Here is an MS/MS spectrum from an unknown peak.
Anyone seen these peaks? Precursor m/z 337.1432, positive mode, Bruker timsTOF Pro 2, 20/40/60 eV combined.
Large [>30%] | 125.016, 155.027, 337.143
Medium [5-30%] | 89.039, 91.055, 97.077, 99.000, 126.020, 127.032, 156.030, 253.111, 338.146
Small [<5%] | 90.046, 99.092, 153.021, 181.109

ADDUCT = [M+H]+
FORMULA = C16H21ClN4O2
SMILES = COc1cccc(Cl)c1CN1CCN(Cc2noc(C)n2)CC1
